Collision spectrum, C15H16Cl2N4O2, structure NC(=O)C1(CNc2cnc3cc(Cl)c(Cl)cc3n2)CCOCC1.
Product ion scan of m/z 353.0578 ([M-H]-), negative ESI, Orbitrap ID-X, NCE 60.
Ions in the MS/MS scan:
```text
  '41.998' '1.000' CNO-
  '128.071' '0.376' C6H10NO2-
  '98.061' '0.275' C5H8NO-
  '126.056' '0.257' C6H8NO2-
  '211.979' '0.214' C8H4Cl2N3-
  '110.061' '0.167' C6H8NO-
  '108.045' '0.111' C6H6NO-
  '184.968' '0.089'
  '97.016' '0.029'
  '225.995' '0.022' C9H6Cl2N3-
  '80.050' '0.022' C5H6N-
  '69.034' '0.020' C4H5O-
```
